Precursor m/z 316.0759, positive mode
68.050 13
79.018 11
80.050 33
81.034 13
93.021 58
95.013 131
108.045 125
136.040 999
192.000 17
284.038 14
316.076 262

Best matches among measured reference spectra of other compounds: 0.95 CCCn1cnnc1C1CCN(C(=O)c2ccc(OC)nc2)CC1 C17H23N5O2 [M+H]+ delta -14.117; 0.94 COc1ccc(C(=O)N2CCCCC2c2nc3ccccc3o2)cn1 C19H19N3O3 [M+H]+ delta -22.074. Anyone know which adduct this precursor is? [M+H]+. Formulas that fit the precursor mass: C15H13N3O3S (+2.7 ppm), C14H18ClNO3S (-3.1 ppm), C12H9N7O4 (-9.5 ppm); 62 CHNOPSFCl formulas within 10 ppm. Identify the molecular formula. C15H13N3O3S. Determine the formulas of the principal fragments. 136.040 C7H6NO2+, 108.045 C6H6NO+, 93.021 C5H3NO+, 80.050 C5H6N+. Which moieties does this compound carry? amide, methoxy, benzene ring, pyridine, thiazole. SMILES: c1(C(=O)Nc2nc3c(OC)cccc3s2)ccc(OC)nc1. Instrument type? Bruker timsTOF Pro 2. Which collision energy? 20/40/60 eV combined. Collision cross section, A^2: 172.2.
